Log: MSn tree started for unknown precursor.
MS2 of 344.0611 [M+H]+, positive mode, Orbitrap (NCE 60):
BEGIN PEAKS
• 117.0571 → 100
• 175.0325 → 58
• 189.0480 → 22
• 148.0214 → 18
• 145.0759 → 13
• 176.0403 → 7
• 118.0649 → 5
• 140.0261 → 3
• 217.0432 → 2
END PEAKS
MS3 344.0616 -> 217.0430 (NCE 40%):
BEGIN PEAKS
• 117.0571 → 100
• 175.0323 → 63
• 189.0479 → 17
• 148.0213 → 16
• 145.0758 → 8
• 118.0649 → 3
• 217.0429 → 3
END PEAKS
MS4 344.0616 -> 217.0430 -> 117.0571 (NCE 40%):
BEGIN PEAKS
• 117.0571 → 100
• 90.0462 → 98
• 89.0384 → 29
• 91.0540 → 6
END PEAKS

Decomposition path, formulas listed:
C17H15ClN3OS+ -(C6H6ClN)-> C11H9N2OS+ -(C3H2NOS)-> C8H7N+
Top-ranked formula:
C17H14ClN3OS
Can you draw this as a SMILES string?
O=C(CSc1ncc(-c2ccccc2)[nH]1)Nc1cccc(Cl)c1
